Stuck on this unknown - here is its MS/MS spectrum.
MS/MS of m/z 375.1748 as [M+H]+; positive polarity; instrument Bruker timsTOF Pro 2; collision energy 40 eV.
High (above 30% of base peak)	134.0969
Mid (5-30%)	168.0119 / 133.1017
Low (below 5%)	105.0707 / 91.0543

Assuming [M+H]+, what neutral mass results? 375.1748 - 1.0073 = 374.1675 Da.
Elemental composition C20H26N2O3S (+3.0 ppm, RDBE 9), picked from 90 formulas within 10 ppm.
Proposed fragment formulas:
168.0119 C7H6NO2S+, loss of C13H21NO
134.0969 C9H12N+, loss of C11H15NO3S
133.1017 C10H13+, loss of C10H14N2O3S
All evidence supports C20H26N2O3S with the connectivity Cc1cc(C)c(C)c(S(=O)(=O)NC(C(=O)N(C)C)c2ccccc2)c1C.
